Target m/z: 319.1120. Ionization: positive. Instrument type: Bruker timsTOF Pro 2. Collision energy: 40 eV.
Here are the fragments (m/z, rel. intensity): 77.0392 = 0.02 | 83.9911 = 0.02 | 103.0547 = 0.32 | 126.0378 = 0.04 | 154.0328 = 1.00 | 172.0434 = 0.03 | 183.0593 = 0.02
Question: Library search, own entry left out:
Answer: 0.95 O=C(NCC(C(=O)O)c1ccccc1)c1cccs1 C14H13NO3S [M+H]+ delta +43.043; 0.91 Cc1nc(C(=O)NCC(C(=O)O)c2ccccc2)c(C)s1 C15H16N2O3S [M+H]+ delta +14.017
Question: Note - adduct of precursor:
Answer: [M+H]+
Question: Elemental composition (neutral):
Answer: C16H18N2O3S
Question: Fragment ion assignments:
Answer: 154.0328 C7H8NOS+, 126.0378 C6H8NS+, 103.0547 C8H7+
Question: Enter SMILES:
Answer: CC(C)c1nc(C(=O)NCC(C(=O)O)c2ccccc2)cs1
Question: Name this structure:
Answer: 2-phenyl-3-{[2-(propan-2-yl)-1,3-thiazol-4-yl]formamido}propanoic acid
